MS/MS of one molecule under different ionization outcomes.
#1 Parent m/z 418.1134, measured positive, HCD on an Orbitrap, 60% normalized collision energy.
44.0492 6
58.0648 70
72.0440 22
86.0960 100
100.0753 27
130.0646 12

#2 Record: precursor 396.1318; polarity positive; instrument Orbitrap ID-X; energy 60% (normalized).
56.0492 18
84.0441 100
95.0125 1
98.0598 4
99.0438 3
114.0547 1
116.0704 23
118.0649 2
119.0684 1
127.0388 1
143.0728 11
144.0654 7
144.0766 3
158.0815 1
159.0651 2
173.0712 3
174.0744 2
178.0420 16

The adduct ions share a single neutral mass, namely 395.1242 from 418.1134 as [M+Na]+, 395.1245 from 396.1318 as [M+H]+.
{"formula": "C18H22ClN3O5", "fragments": "from the [M+H]+ precursor, 178.0420 C10H9ClN+, 143.0728 C10H9N+, 116.0704 C5H10NO2+, 84.0441 C4H6NO+, 56.0492 C3H6N+", "smiles": "COC(=O)CCC(NC(=O)NCCc1c[nH]c2ccc(Cl)cc12)C(=O)OC"}
